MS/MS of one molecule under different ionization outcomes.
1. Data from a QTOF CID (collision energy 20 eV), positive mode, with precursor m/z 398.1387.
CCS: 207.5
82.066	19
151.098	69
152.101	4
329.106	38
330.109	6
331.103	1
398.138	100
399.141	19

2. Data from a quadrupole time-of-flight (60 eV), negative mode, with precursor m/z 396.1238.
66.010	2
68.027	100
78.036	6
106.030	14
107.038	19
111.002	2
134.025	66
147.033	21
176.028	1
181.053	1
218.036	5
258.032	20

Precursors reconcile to 397.1314 from 398.1387 as [M+H]+, 397.1311 from 396.1238 as [M-H]-.
Which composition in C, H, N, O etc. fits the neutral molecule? C20H20ClN5O2. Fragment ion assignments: from the [M-H]- precursor, 258.032 C14H9ClNO2-, 134.025 C7H4NO2-, 106.030 C6H4NO-, 78.036 C5H4N-, 68.027 C2H2N3-. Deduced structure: c1cc(Oc2cccc(Cl)c2)ccc1NC(=O)CN1CCC(n2cncn2)C1.
